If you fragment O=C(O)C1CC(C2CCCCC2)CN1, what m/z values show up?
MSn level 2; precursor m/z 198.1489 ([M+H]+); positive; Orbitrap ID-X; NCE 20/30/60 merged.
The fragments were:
MAJOR (30-100%):
152.143 [C10H18N+] 198.149 [C11H20NO2+]
MODERATE (5-30%):
67.054 [C5H7+] 55.054 [C4H7+] 81.070 [C6H9+] 70.065 [C4H8N+] 109.101 [C8H13+] 56.049 [C3H6N+]
MINOR (0-5%):
83.085 [C6H11+] 44.049 [C2H6N+] 86.003
